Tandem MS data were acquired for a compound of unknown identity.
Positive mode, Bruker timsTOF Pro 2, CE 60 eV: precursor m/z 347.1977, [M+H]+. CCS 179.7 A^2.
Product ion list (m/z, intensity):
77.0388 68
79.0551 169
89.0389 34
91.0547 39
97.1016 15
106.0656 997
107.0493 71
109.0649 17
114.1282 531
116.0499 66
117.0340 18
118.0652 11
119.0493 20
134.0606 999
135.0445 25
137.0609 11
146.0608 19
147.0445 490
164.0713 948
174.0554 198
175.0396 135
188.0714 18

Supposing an [M+H]+ ion, M works out to 347.1977 - 1.0073 = 346.1904 Da.
Considering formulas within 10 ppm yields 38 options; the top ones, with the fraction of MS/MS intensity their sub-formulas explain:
C19H26N2O4 +3.4 ppm, 96%
C13H27N6O3P +6.3 ppm, 81%
C15H28FN4O2P -8.6 ppm, 81%
Looks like C19H26N2O4 is the answer: fragments fit, +3.4 ppm, RDBE 8.
Breaking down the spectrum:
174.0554 C10H8NO2+, loss of C9H19NO2
164.0713 C9H10NO2+, loss of C10H17NO2
147.0445 C9H7O2+, loss of C10H20N2O2
134.0606 C8H8NO+, loss of C11H19NO3
114.1282 C7H16N+, loss of C12H11NO4
106.0656 C7H8N+, loss of C12H19NO4
79.0551 C6H7+, loss of C13H20N2O4
Portions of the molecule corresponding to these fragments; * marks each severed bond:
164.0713 *NC(*)Cc1ccc2c(c1)OCO2
147.0445 *C(*)Cc1ccc2c(c1)OCO2
114.1282 *N1CCCCCCC1
The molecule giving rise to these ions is CC(=O)NC(Cc1ccc2c(c1)OCO2)C(=O)N1CCCCCCC1 (C19H26N2O4).
